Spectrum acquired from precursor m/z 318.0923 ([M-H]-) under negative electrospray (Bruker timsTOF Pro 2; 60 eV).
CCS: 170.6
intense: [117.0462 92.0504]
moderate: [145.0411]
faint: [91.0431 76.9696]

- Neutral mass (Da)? 319.0991
- Formula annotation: C15H17N3O3S
- Which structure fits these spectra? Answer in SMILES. CS(=O)(=O)Nc1ccccc1C(=O)NCCc1ccccn1
